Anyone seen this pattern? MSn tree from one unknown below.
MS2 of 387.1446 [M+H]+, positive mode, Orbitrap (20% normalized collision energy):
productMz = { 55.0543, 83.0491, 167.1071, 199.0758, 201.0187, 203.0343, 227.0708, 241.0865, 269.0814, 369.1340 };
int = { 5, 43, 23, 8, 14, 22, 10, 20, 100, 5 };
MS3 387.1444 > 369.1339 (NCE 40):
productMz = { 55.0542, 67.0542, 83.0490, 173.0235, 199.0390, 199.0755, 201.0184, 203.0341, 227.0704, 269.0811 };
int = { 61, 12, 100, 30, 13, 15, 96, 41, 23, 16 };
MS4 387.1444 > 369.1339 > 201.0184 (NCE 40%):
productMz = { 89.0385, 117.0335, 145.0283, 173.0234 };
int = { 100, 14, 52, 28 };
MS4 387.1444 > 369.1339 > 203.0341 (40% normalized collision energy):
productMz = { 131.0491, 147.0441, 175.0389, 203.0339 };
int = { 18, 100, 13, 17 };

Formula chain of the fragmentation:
C21H23O7+ -(H2O)-> C21H21O6+ -(C10H16O2)-> C11H5O4+
C21H23O7+ -(H2O)-> C21H21O6+ -(C10H14O2)-> C11H7O4+
- What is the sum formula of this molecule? C21H22O7
- Predicted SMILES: CC=C(C)C(=O)OC(C)(C)C(O)COc1c2occc2cc2ccc(=O)oc12
